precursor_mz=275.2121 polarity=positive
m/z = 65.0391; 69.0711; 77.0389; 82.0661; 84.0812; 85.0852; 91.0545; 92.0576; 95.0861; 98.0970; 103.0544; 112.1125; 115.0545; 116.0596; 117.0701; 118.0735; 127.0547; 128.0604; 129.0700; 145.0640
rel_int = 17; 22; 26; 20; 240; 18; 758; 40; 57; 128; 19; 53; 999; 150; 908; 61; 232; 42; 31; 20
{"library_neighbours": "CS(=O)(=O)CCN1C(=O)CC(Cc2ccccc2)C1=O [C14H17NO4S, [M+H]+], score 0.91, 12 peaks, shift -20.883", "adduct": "[M+H]+", "formula": "C17H26N2O", "fragments": "127.0547 C10H7+; 117.0701 C9H9+; 115.0545 C9H7+; 112.1125 C7H14N+; 98.0970 C6H12N+; 95.0861 C7H11+; 91.0545 C7H7+; 84.0812 C5H10N+", "rdbe": "6", "smiles": "CC1CCCN(C(=O)CCC(N)c2ccccc2)C1C", "instrument": "Bruker timsTOF Pro 2", "collision_energy": "60 eV", "ccs": "171.2"}
